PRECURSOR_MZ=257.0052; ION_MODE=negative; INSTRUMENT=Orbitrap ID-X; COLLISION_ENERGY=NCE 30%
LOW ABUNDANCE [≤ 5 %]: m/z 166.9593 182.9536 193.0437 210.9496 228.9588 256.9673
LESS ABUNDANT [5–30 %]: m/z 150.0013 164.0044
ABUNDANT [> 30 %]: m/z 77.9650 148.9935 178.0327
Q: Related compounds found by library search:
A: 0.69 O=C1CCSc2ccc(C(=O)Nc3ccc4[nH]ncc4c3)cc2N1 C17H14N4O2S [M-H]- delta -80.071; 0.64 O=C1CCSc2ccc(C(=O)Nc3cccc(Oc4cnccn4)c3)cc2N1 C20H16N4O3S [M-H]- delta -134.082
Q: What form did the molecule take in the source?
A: [M-H]-
Q: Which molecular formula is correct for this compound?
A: C9H10N2O3S2
Q: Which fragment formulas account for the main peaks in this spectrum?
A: 178.0327 C9H8NOS-; 148.9935 C7H3NOS-; 77.9650 NO2S-
Q: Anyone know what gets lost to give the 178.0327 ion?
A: HNO2S
Q: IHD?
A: 6
Q: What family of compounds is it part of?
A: Organoheterocyclic compounds / Benzothiazoles
Q: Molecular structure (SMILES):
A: CCOc1ccc2nc(S(N)(=O)=O)sc2c1
Q: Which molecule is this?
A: ethoxzolamide
